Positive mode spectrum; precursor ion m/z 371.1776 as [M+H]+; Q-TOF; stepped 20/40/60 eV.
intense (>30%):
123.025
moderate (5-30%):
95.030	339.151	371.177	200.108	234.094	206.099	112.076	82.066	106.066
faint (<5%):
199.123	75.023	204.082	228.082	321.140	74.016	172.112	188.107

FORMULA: C21H23FN2O3
SMILES: COCc1cccc(NC(=O)C2CCN(C(=O)c3ccc(F)cc3)CC2)c1
